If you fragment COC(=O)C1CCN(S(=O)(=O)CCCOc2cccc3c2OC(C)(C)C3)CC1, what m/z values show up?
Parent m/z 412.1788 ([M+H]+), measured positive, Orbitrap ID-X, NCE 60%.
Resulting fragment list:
ProductMz | 248.0953 | 190.0533 | 178.0533 | 177.0912 | 163.0754 | 150.0676 | 146.0271 | 135.0441 | 124.0063 | 83.0729 | 82.0651 | 55.0542
height | 0.09 | 0.09 | 1.00 | 0.17 | 0.40 | 0.06 | 0.06 | 0.47 | 0.09 | 0.07 | 0.26 | 0.23
